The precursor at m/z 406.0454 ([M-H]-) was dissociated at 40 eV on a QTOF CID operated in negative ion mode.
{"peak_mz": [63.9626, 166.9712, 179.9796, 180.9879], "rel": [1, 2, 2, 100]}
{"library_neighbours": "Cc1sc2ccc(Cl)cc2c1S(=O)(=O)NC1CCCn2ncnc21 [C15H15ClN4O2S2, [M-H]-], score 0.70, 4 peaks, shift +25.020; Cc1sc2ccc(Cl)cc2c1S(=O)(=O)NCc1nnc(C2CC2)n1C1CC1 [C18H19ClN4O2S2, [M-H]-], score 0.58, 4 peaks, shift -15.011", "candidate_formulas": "C18H18ClN3O2S2 (-0.5 ppm), C10H14ClF4N7O2S (-6.8 ppm), C12H16F3NO9S (+7.1 ppm), C14H15ClF5NO5 (-7.9 ppm); 231 CHNOPSFCl formulas within 10 ppm", "formula": "C18H18ClN3O2S2", "smiles": "Cc1ccnc(C(NS(=O)(=O)c2c(C)sc3ccc(Cl)cc23)C2CC2)n1"}
